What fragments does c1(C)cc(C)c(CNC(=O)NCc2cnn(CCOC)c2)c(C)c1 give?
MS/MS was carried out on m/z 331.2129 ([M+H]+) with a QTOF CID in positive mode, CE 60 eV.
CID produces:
Abundant [over 30%]: 105.071; 133.102. Less abundant [5 to 30%]: 77.039; 81.046; 91.055; 95.061; 103.055; 107.061; 115.055; 117.071; 118.078; 131.087; 139.087. Low abundance [up to 5%]: 79.055; 93.070; 150.068.
